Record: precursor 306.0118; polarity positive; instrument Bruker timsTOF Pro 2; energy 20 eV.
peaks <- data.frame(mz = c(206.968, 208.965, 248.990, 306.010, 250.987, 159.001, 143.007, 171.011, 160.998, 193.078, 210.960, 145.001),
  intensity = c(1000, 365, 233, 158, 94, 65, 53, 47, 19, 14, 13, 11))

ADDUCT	[M+H]+
NEUTRAL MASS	305.0037
PRECURSOR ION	C10H10ClFN3O3S+
FRAGMENTS	206.968 C7H5ClFO2S+, 143.007 C7H5ClF+
FORMULA	C10H9ClFN3O3S
RDBE	7
GROUPS	aniline nitrogen, sulfonamide, benzene ring, aryl fluoride, aryl chloride
SMILES	Cc1cc(S(=O)(=O)Nc2nonc2C)c(Cl)cc1F
NAME	2-chloro-4-fluoro-5-methyl-N-(4-methyl-1,2,5-oxadiazol-3-yl)benzene-1-sulfonamide
